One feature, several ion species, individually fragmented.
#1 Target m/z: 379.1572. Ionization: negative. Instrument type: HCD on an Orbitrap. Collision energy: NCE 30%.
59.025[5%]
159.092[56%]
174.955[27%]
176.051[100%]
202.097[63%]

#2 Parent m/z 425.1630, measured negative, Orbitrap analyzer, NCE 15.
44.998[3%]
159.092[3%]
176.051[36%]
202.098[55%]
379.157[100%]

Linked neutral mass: 380.1645 from 379.1572 as [M-H]-; 380.1648 from 425.1630 as [M+HCOO]-
Elemental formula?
C21H21FN4O2
What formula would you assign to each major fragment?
from the [M+HCOO]- precursor, 379.157 C21H20FN4O2-; 202.098 C11H12N3O-
Report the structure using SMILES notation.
O=C(NCCc1c[nH]c2ccccc12)NC1CC(=O)N(c2ccc(F)cc2)C1
